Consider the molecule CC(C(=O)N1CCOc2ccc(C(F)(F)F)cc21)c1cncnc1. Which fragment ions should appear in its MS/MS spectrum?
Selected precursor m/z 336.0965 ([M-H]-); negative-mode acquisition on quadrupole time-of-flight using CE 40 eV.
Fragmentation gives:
>30%: 162.036 182.042 202.049 | 5-30%: 142.030 164.032 | <5%: 114.035 132.046 145.027 155.031 174.054 184.038
